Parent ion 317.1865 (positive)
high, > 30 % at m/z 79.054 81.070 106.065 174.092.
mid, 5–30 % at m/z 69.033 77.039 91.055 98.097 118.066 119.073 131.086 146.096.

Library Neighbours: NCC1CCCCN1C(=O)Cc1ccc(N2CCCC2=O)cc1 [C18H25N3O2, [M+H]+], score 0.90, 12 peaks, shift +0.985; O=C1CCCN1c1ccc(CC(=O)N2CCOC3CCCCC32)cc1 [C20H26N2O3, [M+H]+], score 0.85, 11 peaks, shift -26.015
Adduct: [M+H]+
Neutral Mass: 316.1787
Formula: C18H24N2O3
Fragments: 174.092 C11H12NO+, 106.065 C7H8N+, 81.070 C6H9+
Smiles: O=C(Cc1ccc(N2CCCC2=O)cc1)NC1CCC(O)CC1
Instrument: Bruker timsTOF Pro 2
Collision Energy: 60 eV
Ccs: 184.7
